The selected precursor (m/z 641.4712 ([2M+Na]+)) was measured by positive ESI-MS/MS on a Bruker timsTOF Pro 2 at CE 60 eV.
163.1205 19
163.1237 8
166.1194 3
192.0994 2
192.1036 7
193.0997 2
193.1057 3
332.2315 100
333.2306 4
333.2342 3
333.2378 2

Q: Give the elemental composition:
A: C17H31N3O2
Q: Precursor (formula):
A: C34H62N6NaO4+
Q: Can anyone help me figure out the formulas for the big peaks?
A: 332.2315 C17H31N3NaO2+, 192.1036 C11H14NO2+, 163.1237 C10H15N2+, 163.1205 C8H16N2Na+
Q: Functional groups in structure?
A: methoxy, tertiary amine, urea, piperidine
Q: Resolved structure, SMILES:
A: COCCC1(CNC(=O)NC2CCN(C3CC3)CC2)CCC1
Q: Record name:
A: 1-(1-cyclopropylpiperidin-4-yl)-3-{[1-(2-methoxyethyl)cyclobutyl]methyl}urea
